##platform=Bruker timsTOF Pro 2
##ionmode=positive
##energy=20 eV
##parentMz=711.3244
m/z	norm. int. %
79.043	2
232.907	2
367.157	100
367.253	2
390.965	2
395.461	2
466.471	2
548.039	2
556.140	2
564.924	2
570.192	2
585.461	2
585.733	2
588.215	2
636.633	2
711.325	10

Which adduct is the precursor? [2M+Na]+
State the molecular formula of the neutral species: C18H24N4OS
What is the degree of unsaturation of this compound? 9
Structure, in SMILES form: CC(SCc1nc(N)c2ccccc2n1)C(=O)N1CCCCCC1
Substance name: 2-{[(4-aminoquinazolin-2-yl)methyl]sulfanyl}-1-(azepan-1-yl)propan-1-one
